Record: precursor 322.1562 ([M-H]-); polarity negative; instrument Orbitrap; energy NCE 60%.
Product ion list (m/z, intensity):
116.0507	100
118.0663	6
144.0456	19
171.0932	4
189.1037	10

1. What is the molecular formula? C19H21N3O2
2. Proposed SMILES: CCNC(=O)C1Cc2ccccc2N1C(=O)NCc1ccccc1
